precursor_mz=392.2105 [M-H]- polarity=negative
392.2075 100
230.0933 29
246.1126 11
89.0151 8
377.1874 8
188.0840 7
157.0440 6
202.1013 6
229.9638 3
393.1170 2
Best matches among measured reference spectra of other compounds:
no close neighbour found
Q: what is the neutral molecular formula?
C22H27N5O2
Assign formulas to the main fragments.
377.1874 C21H23N5O2-, 246.1126 C12H14N4O2-, 230.0933 C12H12N3O2-, 188.0840 C10H10N3O-
What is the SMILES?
Cc1nc2c(c(C)c1CCC(=O)N1CCC(Nc3ccccc3)C1)c(=O)[nH]n2C
Instrument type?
Bruker timsTOF Pro 2
Energy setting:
stepped 20/40/60 eV
Collision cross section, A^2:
199.0
